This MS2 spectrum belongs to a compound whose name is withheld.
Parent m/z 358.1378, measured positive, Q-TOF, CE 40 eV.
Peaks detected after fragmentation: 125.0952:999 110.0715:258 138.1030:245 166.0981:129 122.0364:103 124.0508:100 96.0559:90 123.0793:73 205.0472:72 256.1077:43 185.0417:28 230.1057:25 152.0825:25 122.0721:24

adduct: [M+H]+
neutral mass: 357.1300
precursor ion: C16H19F3N3O3+
fragments: 138.1030 C7H12N3+; 124.0508 C5H6N3O+; 123.0793 C8H11O+; 110.0715 C5H8N3+; 96.0559 C4H6N3+
formula: C16H18F3N3O3
rdbe: 8
groups: amide; benzene ring; pyrazole; trifluoromethyl
smiles: CC(C)c1cc(NC(=O)COc2ccccc2OCC(F)(F)F)[nH]n1
name: N-[3-(propan-2-yl)-1H-pyrazol-5-yl]-2-[2-(2,2,2-trifluoroethoxy)phenoxy]acetamide
